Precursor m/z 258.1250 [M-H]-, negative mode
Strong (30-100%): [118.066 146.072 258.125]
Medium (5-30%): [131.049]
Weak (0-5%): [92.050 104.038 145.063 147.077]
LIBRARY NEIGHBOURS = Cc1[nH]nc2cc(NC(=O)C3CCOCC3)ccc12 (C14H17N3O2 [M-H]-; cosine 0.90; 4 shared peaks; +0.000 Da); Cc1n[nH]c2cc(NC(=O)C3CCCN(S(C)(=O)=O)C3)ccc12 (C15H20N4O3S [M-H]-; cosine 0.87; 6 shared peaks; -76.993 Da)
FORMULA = C14H17N3O2
FRAGMENTS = 146.072 C8H8N3-
SMILES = Cc1n[nH]c2cc(NC(=O)C3(O)CCCC3)ccc12
INSTRUMENT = Bruker timsTOF Pro 2
COLLISION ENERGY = stepped 20/40/60 eV
